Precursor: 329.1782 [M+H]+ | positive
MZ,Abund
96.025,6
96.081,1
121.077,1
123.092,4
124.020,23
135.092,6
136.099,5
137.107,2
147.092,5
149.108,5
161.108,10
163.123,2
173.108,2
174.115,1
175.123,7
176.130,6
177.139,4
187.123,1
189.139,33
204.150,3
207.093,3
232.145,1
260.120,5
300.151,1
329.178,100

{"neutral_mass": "328.1699", "formula": "C18H21FN4O", "groups": "amide; pyridine; piperidine; imidazole; aryl fluoride", "smiles": "O=C(c1cncc(F)c1)N1CCCC(c2ncc3n2CCCC3)C1", "instrument": "Bruker timsTOF Pro 2", "collision_energy": "40 eV", "ccs": "178.9"}
